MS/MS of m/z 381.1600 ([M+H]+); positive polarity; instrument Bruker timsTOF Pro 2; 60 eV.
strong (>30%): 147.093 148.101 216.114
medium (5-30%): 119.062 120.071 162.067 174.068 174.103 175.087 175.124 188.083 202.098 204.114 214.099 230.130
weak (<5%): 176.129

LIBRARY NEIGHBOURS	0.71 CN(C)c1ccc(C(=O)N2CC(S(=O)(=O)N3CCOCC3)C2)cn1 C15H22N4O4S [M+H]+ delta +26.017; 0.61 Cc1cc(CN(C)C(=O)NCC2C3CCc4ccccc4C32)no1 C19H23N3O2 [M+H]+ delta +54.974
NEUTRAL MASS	380.1518
FORMULA	C17H24N4O4S
SMILES	O=C(c1ccc(N2CCCC2)nc1)N1CC(S(=O)(=O)N2CCOCC2)C1
NAME	4-({1-[6-(pyrrolidin-1-yl)pyridine-3-carbonyl]azetidin-3-yl}sulfonyl)morpholine
